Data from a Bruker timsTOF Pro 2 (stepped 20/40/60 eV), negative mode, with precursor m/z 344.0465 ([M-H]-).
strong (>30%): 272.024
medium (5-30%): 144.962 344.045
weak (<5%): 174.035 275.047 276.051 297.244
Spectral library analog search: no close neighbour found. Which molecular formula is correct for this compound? C15H17Cl2NO4. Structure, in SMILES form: O=C(O)CCN(C(=O)c1cc(Cl)cc(Cl)c1)C1CCOCC1.
